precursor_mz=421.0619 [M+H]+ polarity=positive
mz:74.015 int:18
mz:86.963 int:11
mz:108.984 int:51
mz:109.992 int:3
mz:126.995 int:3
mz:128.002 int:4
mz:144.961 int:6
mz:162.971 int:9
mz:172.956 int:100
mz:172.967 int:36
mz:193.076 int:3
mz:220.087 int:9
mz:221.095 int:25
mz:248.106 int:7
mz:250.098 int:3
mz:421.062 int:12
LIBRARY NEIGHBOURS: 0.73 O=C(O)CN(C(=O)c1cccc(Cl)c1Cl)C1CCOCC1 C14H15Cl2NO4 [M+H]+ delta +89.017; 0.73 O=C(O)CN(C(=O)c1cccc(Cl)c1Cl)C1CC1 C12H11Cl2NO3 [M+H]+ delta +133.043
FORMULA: C22H14Cl2N4O
SMILES: O=C(Nc1ccc2[nH]nc(-c3ccc4[nH]ccc4c3)c2c1)c1c(Cl)cccc1Cl
NAME: MD2-TLR4-IN-1
INSTRUMENT: Orbitrap ID-X, MSn scans merged into one pseudo-MS2
COLLISION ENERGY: NCE 20/40/60 merged
